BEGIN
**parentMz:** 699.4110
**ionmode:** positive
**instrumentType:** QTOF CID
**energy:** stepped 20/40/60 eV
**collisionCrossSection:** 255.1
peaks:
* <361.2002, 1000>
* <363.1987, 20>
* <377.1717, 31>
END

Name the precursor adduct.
[2M+Na]+
From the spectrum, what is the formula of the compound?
C20H26N4O
Identify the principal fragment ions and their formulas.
361.2002 C20H26N4NaO+
